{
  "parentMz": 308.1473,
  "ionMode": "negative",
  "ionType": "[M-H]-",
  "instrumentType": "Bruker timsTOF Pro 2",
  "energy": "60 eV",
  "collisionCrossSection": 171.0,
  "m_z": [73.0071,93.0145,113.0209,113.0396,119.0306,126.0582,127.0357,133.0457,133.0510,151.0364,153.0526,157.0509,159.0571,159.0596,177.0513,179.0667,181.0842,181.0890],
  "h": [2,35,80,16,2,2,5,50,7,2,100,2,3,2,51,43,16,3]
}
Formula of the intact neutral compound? C17H21F2NO2
Resolved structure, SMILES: O=C(NC1CCCC1O)C1(c2cc(F)cc(F)c2)CCCC1
